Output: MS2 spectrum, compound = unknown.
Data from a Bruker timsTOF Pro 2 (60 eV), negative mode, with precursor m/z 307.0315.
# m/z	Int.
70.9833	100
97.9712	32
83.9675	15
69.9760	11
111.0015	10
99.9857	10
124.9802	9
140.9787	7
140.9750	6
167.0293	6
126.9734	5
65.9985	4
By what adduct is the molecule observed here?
[M-H]-
Calc. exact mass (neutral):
308.0386
Can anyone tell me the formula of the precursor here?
C14H12ClN2O2S-
Label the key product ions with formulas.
97.9712 C3NOS-; 70.9833 C2HNS-; 69.9760 C2NS-
Formula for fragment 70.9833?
C2HNS-
Determine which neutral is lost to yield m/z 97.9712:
C11H12ClNO
Best-fit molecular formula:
C14H13ClN2O2S
Ring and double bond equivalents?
9
Substructure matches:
amide; benzene ring; pyrrolidine; thiazole; aryl chloride
Molecular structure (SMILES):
O=C(c1csc(=O)[nH]1)N1CCCC1c1ccccc1Cl
So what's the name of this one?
4-[2-(2-chlorophenyl)pyrrolidine-1-carbonyl]-2,3-dihydro-1,3-thiazol-2-one
